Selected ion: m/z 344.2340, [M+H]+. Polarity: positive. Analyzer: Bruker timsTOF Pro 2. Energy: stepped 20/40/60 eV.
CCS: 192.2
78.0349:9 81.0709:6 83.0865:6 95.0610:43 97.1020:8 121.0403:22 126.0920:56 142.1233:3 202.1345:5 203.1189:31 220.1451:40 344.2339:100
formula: C20H29N3O2
rdbe: 8
groups: amide, pyridine
smiles: O=C(CC1CCCCC1)NC1CCC(C(=O)Nc2cccnc2)CC1
name: 4-(2-cyclohexylacetamido)-N-(pyridin-3-yl)cyclohexane-1-carboxamide
